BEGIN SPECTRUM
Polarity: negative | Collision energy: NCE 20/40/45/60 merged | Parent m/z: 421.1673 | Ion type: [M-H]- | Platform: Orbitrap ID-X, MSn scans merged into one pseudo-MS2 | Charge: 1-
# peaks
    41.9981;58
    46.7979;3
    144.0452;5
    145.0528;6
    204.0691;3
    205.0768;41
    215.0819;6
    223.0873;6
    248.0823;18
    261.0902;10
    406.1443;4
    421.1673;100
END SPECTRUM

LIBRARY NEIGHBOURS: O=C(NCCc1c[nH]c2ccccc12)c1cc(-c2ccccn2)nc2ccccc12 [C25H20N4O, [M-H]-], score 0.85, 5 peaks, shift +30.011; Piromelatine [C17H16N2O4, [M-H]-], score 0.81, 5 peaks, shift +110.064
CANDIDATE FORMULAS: C15H27FN6O5S (-0.5 ppm), C26H22N4O2 (+0.7 ppm), C18H32ClFN4S2 (+1.1 ppm), C21H25F3N4S (-1.5 ppm), C19H19FN10O (+4.4 ppm); 87 CHNOPSFCl formulas within 5 ppm
FORMULA: C26H22N4O2
FRAGMENTS: 406.1443 C25H18N4O2-, 248.0823 C15H10N3O-, 215.0819 C12H11N2O2-, 205.0768 C14H9N2-, 144.0452 C9H6NO-, 41.9981 CNO-
SMILES: COc1ccc2[nH]cc(CCNC(=O)c3cc(-c4ccccn4)nc4ccccc34)c2c1
NAME: N-[2-(5-METHOXY-1H-INDOL-3-YL)ETHYL]-2-(PYRIDIN-2-YL)QUINOLINE-4-CARBOXAMIDE
